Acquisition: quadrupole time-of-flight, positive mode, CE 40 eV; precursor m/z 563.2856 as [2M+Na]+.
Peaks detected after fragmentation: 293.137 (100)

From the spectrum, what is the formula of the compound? C15H18N4O.
